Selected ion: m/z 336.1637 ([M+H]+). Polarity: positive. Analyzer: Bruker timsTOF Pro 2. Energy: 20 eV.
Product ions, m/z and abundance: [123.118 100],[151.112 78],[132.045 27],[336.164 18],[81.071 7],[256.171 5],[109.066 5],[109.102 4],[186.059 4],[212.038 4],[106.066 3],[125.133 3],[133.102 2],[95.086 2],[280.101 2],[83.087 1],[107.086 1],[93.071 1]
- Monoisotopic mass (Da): 335.1555
- Assign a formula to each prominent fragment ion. 256.171 C17H22NO+, 186.059 C8H12NO2S+, 151.112 C10H15O+, 132.045 C8H6NO+, 123.118 C9H15+, 109.102 C8H13+, 109.066 C7H9O+, 81.071 C6H9+
- Based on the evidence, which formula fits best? C18H25NO3S
- Please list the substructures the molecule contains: amide, benzene ring
- SMILES: CC(C)=CC1C(C(=O)Nc2ccccc2CS(C)(=O)=O)C1(C)C
